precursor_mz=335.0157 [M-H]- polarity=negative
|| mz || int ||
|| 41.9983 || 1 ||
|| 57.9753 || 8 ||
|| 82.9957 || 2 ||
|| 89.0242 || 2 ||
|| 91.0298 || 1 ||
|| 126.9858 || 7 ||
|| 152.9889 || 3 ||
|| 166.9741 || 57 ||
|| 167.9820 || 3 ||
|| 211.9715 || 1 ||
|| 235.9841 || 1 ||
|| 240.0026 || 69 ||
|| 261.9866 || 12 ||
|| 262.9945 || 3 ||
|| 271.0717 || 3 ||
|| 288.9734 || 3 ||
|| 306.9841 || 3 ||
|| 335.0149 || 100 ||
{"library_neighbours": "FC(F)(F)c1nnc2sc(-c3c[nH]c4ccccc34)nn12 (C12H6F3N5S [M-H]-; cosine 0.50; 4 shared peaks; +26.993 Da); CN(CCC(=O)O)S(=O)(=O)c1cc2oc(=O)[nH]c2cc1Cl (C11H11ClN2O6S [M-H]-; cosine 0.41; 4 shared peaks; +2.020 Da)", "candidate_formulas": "C14H12N2O4S2 (-2.6 ppm), C8H11F3N2O7S (-2.8 ppm), C14H9FN2O5S (+4.0 ppm); 56 CHNOPSFCl formulas within 5 ppm", "formula": "C14H12N2O4S2", "fragments": "288.9734 C12H5N2O3S2-; 262.9945 C11H7N2O2S2-; 261.9866 C11H6N2O2S2-; 240.0026 C9H8N2O2S2-; 166.9741 C6H3N2S2-; 57.9753 CNS-", "smiles": "O(CC)C(=O)c1sc(NC(=O)c2ccco2)c(SC#N)c1C", "instrument": "Orbitrap ID-X", "collision_energy": "merged NCE 20/30/60"}
